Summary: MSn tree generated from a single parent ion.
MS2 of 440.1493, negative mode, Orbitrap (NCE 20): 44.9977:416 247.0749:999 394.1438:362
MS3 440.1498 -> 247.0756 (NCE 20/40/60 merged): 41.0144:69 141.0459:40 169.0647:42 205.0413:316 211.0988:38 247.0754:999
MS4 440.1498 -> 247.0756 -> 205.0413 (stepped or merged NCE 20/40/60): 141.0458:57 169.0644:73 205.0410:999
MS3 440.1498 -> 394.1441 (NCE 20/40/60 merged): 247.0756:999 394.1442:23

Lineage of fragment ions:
C22H23ClN5O3- -(C10H11NO3)-> C12H12ClN4- -(C2H4N)-> C10H8ClN3-
C22H23ClN5O3- -(CH2O2)-> C21H21ClN5O-
ADDUCT: [M+HCOO]-
FORMULA: C21H22ClN5O
SMILES: CC(NC(=O)N1CCn2c(Cc3ccccc3Cl)nnc2C1)c1ccccc1
